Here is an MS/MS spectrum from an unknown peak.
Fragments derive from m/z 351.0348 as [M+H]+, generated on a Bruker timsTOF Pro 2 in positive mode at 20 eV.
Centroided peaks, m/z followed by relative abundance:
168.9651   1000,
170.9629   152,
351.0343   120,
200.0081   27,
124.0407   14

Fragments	168.9651 C7H6Br+
Formula	C15H15BrN2O3
Groups	amide; imide; benzene ring; aryl bromide
Smiles	CN(Cc1ccccc1Br)C(=O)CN1C(=O)C2CC2C1=O
